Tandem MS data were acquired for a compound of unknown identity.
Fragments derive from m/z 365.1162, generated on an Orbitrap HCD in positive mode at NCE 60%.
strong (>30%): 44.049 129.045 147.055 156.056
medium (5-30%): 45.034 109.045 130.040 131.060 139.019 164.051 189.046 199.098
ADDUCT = [M+H]+
FORMULA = C18H13FN6O2
SMILES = O=C(NCCn1nnc2ccc(F)cc2c1=O)c1cnc2ccccc2n1
